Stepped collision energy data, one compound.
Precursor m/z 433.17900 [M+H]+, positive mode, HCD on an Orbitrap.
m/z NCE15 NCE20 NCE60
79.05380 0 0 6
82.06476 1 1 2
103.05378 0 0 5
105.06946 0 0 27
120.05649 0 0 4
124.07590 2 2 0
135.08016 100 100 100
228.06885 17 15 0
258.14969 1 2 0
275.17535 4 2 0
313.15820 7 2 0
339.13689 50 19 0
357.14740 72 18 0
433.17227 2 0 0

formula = C22H28N2O5S
smiles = COc1ccc(CCS(=O)(=O)NCC2CCN(C(=O)Oc3ccccc3)CC2)cc1
